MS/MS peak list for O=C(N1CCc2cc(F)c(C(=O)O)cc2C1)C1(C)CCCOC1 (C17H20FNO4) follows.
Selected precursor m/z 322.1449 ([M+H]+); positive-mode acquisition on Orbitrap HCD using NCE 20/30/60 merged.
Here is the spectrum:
{99.0803, 100} = C6H11O+
{57.0333, 41} = C3H5O+
{178.0663, 21} = C10H9FNO+
{322.1447, 11} = C17H21FNO4+
{43.0178, 9} = C2H3O+
{69.0696, 3} = C5H9+
{149.0396, 2} = C9H6FO+
